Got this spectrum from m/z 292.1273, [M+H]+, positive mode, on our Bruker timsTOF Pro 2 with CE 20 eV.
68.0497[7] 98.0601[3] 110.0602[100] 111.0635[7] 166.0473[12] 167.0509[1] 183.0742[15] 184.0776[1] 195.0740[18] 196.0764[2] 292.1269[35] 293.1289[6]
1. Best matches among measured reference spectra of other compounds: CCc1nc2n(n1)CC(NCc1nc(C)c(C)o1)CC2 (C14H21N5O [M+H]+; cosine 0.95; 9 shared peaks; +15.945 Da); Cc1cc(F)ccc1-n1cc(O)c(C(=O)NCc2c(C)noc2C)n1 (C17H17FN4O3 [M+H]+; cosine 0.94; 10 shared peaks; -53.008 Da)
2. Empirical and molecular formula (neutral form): C12H16F3N3O2
3. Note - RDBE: 5
4. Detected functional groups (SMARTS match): amide; secondary amine; pyrrolidine; trifluoromethyl
5. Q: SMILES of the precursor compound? Cc1noc(C)c1CNC(=O)C1CNCC1C(F)(F)F
6. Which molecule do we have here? (3S,4S)-N-[(3,5-dimethyl-1,2-oxazol-4-yl)methyl]-4-(trifluoromethyl)pyrrolidine-3-carboxamide
